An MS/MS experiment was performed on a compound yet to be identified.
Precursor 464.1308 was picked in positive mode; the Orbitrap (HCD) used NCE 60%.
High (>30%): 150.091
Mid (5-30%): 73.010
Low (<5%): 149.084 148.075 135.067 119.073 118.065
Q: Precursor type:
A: [M+H]+
Q: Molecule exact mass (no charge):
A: 463.1236
Q: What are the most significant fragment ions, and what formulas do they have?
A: 150.091 C9H12NO+; 73.010 C3H5S+
Q: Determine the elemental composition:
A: C21H25N3O5S2
Q: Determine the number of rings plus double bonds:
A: 11
Q: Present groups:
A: amide, methoxy, aniline nitrogen, sulfonamide, thioether, benzene ring
Q: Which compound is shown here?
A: N-(4-methoxyphenyl)-N-(1-methyl-2-oxo-2-{2-[4-(3-thietanyloxy)benzylidene]hydrazino}ethyl)methanesulfonamide
Q: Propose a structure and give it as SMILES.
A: COc1ccc(N(C(C)C(=O)NN=Cc2ccc(OC3CSC3)cc2)S(C)(=O)=O)cc1
